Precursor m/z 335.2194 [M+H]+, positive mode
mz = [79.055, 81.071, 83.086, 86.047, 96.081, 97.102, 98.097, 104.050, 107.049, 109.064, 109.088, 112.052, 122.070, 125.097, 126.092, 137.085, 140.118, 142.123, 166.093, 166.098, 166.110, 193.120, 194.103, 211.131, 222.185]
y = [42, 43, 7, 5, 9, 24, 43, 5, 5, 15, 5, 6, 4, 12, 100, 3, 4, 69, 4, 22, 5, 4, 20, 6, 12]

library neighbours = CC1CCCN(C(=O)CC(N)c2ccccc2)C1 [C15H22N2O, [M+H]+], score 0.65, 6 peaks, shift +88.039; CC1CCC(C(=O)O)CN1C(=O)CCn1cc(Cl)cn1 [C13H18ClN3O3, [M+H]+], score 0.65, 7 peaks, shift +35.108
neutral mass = 334.2117
candidate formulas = C16H26N6O2 (+1.2 ppm), C21H28F2O (+3.9 ppm), C11H26F4N6O (+5.1 ppm), C16H31FN2O2S (+9.3 ppm); 21 CHNOPSFCl formulas within 10 ppm
formula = C16H26N6O2
fragments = 142.123 C8H16NO+, 126.092 C7H12NO+, 98.097 C6H12N+
smiles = O=C(CC1CCCCC1)NC1CCC(C(=O)Nc2nnn[nH]2)CC1
instrument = Bruker timsTOF Pro 2
collision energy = 40 eV
ccs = 192.3
